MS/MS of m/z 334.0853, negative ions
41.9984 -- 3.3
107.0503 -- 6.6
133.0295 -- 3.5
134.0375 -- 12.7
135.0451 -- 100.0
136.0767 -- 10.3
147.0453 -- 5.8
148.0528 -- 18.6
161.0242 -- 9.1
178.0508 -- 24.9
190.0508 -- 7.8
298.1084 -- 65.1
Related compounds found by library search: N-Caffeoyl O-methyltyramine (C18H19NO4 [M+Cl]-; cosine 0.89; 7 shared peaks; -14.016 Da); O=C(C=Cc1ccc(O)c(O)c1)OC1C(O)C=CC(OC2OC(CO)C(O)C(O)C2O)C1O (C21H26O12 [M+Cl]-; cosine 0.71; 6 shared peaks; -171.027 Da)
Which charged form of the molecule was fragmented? [M+Cl]-
Suggest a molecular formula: C17H17NO4
Neutral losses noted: ClH (hydrogen chloride) to 298.1084
Telltale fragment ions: 41.9984 = cyanate
Ring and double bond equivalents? 10
Molecule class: Phenylpropanoids and polyketides > Cinnamic acids and derivatives
Which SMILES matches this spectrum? O=C(C=Cc1ccc(O)c(O)c1)NCCc1ccc(O)cc1
Which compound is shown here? n-trans-caffeoyltyramine
Natural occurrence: Lycium chinense, Limoniastrum guyonianum, Ceratostigma willmottianum, Annona montana and 2 more
Instrument: Orbitrap ID-X, MSn scans merged into one pseudo-MS2
Which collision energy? stepped or merged NCE 15/20/40/60
